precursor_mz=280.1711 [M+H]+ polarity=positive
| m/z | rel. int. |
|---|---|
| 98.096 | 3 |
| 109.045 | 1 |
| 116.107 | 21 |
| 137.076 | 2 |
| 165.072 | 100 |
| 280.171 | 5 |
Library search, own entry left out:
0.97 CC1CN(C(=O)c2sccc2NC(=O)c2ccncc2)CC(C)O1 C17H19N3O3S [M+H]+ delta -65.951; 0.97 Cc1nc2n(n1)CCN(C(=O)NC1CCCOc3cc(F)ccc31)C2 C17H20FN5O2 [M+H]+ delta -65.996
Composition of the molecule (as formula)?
C16H22FNO2
Which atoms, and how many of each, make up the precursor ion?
C16H23FNO2+
Can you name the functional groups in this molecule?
alcohol, secondary amine, benzene ring, aryl fluoride
Q: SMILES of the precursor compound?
c1cc(F)cc2c1C(NCC1CCCC1O)CCCO2
Which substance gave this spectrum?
2-{[(8-fluoro-2,3,4,5-tetrahydro-1-benzoxepin-5-yl)amino]methyl}cyclopentan-1-ol
Instrument:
Bruker timsTOF Pro 2
Collision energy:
20 eV
CCS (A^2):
164.3
